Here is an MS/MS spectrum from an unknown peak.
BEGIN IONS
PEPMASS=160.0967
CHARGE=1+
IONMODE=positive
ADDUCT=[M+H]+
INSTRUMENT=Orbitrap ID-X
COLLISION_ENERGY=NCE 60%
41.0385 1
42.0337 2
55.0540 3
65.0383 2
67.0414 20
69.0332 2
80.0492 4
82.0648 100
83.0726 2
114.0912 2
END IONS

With [M+H]+ as the ion type, we get M = 160.0967 - 1.0073 = 159.0894.
If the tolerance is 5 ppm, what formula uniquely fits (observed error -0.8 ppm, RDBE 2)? C7H13NO3
Interpretation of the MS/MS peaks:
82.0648 C5H8N+, loss of C2H6O3
80.0492 C5H6N+, loss of C2H8O3
67.0414 C4H5N+, loss of C3H9O3
55.0540 C4H7+, loss of C3H7NO3
Fragment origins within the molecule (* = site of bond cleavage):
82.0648 *C1CC(*)N(C)C1
80.0492 *C1CC(*)N(C)C1
The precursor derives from (2S,4S)-4-Methoxy-1-methylpyrrolidine-2-carboxylic acid (C7H13NO3), SMILES OC(=O)C1CC(OC)CN1C.
To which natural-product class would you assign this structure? Alkaloids / Ornithine alkaloids / Pyrrolidine alkaloids
